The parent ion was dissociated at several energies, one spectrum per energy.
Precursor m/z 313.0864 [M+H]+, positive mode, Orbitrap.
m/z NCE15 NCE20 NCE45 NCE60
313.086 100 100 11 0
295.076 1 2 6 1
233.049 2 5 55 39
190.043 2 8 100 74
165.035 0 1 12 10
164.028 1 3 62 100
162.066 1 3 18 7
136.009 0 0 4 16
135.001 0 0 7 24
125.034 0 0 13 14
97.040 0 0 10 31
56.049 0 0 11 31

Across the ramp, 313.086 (C14H13N6OS+) is the base peak at the low end and 164.028 (C7H6N3S+) at the high end.
Fragments	233.049 C10H9N4OS+, 190.043 C9H8N3S+, 165.035 C7H7N3S+, 164.028 C7H6N3S+, 162.066 C8H8N3O+, 136.009 C6H4N2S+, 135.001 C6H3N2S+, 97.040 C4H5N2O+
Formula	C14H12N6OS
Smiles	c12sccc1ncnc2N1CC(NC(=O)c2cnccn2)C1
